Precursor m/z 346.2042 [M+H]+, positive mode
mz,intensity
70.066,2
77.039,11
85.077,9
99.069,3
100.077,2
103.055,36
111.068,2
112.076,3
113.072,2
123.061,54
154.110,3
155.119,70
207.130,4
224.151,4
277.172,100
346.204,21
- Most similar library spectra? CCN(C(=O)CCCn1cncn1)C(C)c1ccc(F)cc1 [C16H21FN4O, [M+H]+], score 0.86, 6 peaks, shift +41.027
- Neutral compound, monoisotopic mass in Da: 345.1965
- Candidate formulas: C18H24FN5O (+1.3 ppm), C15H25F2N5O2 (-2.1 ppm), C10H28FN7O3S (+3.1 ppm), C18H27N5S (-5.2 ppm), C13H27N7O2S (+6.5 ppm); 27 CHNOPSFCl formulas within 10 ppm
- Formula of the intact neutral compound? C18H24FN5O
- Do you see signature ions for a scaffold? 77.039 = phenyl
- Rings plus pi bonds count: 9
- Groups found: amide, tertiary amine, benzene ring, piperazine, aryl fluoride
- Can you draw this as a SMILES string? CC(c1ccccc1F)N1CCN(C(=O)CCCn2cncn2)CC1
- Which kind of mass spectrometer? Bruker timsTOF Pro 2
- CE: 20/40/60 eV combined
- CCS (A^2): 174.7
